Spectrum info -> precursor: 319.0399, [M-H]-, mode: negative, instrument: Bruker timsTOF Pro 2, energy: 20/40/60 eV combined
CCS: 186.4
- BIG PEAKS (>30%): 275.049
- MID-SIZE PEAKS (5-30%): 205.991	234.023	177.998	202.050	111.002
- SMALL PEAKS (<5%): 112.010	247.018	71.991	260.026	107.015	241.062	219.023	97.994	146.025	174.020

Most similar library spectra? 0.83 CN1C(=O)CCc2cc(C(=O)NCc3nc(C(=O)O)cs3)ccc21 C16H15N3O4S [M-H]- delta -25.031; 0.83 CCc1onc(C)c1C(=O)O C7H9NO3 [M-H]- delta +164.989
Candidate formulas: C20H10F2S (+0.2 ppm), C9H11Cl2FN8 (+1.3 ppm), C14H12N2O5S (+1.5 ppm), C12H15ClFN2O3P (-6.6 ppm); 93 CHNOPSFCl formulas within 10 ppm
Formula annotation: C14H12N2O5S
Major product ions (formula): 275.049 C13H11N2O3S-, 111.002 C4H3N2S-
What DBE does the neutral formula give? 10
Proposed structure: O=C(NCc1nc(C(=O)O)cs1)c1ccc2c(c1)OCCO2
